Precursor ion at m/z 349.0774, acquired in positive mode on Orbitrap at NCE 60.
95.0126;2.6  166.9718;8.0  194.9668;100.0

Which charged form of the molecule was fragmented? [M+H]+
What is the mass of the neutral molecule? 348.0699
State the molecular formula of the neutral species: C17H17ClN2O2S
Fragment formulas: 194.9668 C9H4ClOS+, 166.9718 C8H4ClS+
What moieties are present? amide, tertiary amine, benzene ring, furan, thiophene, aryl chloride
Elucidated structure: CN(C)C(CNC(=O)c1sc2ccccc2c1Cl)c1ccco1
